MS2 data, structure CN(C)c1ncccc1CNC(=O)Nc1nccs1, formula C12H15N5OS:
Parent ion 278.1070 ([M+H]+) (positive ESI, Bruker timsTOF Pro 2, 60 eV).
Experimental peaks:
strong (>30%): 92.050
medium (5-30%): 65.039 94.065 101.017 126.996 135.093
weak (<5%): 93.058 108.082 117.055 119.061
CCS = 161.1
